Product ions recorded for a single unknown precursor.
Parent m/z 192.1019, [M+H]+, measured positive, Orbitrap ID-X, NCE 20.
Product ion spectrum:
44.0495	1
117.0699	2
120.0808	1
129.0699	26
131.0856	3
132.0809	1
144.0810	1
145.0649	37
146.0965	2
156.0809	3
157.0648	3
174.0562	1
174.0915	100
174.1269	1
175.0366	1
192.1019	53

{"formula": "C11H13NO2", "smiles": "O=C(O)C1CNCC1c1ccccc1"}
